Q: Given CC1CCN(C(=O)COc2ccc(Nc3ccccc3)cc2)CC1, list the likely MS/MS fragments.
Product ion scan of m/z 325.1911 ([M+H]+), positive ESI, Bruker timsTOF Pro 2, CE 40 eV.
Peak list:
|Mass|height|
|:---|:---|
|84.081|30|
|100.112|126|
|126.092|24|
|129.070|37|
|142.123|48|
|156.081|28|
|184.076|493|
|185.084|999|
|198.092|139|
Ion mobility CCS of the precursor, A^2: 190.0
